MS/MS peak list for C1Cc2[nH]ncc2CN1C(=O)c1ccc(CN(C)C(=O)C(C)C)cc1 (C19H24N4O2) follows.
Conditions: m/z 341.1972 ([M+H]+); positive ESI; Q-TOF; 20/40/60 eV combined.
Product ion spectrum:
218.117	100
133.066	87
148.078	43
323.185	43
105.068	19
162.104	16
170.058	14
105.071	14
341.199	13
120.078	13
154.124	11
105.058	10
178.102	10
271.156	8
91.053	8
220.157	7
79.056	6
